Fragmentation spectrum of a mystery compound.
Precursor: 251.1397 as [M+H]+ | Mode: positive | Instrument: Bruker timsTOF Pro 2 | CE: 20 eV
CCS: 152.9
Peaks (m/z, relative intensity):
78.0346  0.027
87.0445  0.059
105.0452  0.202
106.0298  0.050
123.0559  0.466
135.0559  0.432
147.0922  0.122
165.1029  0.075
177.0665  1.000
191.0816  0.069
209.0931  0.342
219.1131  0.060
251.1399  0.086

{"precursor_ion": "C13H19N2O3+", "formula": "C13H18N2O3", "groups": "ester, amide, methoxy, pyridine", "smiles": "COC(=O)CCN(C(=O)c1ccccn1)C(C)C"}
